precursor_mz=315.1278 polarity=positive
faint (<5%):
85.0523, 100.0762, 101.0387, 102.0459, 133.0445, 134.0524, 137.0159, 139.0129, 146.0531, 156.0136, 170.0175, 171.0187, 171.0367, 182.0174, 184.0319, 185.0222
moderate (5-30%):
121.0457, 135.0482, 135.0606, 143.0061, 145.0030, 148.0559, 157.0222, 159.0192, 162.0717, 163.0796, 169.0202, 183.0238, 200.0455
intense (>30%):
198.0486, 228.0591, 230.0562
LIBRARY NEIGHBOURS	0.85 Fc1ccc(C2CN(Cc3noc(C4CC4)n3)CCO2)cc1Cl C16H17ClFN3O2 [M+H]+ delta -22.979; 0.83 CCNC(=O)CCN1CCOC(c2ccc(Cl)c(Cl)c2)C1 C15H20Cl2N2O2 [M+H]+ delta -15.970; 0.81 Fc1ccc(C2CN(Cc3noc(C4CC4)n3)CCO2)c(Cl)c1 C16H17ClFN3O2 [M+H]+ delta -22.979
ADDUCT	[M+H]+
NEUTRAL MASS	314.1197
CANDIDATE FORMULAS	C15H20ClFN2O2 (+2.5 ppm), C14H23N2O2PS (-4.0 ppm), C16H23FOS2 (+9.8 ppm); 44 CHNOPSFCl formulas within 10 ppm
FORMULA	C15H20ClFN2O2
FRAGMENTS	228.0591 C11H12ClFNO+, 198.0486 C10H10ClFN+, 157.0222 C8H7ClF+
NEUTRAL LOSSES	C4H9NO (morpholine) to 228.0591
RDBE	6
SMILES	CCNC(=O)CCN1CCOC(c2ccc(F)c(Cl)c2)C1
INSTRUMENT	Bruker timsTOF Pro 2
COLLISION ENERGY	40 eV
CCS	177.9
